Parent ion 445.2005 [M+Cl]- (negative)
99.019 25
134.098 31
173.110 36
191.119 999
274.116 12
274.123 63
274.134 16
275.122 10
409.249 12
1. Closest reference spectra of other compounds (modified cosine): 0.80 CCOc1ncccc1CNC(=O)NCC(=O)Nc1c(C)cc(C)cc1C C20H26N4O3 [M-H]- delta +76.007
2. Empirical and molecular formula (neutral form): C23H30N4O3
3. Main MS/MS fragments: 191.119 C11H15N2O-, 134.098 C9H12N-
4. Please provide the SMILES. Cc1cc(C)c(NC(=O)CNC(=O)NCc2cccnc2OC2CCCC2)c(C)c1
5. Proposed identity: 2-[({[2-(cyclopentyloxy)pyridin-3-yl]methyl}carbamoyl)amino]-N-(2,4,6-trimethylphenyl)acetamide
6. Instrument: Bruker timsTOF Pro 2
7. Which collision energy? 40 eV
8. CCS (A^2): 290.3
